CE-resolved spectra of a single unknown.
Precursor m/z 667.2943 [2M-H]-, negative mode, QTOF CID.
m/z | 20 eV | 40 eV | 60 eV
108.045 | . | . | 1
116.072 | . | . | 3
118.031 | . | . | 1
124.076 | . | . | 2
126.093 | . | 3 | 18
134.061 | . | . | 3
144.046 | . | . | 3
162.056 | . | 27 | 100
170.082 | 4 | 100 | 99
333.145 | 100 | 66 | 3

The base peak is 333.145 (C17H21N2O5-) when the collision energy is low and 162.056 (C9H8NO2-) when it is high.
Predicted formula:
C17H22N2O5
Suggested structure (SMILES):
CC1Oc2ccccc2N(CCC(=O)NC(C(=O)O)C(C)C)C1=O
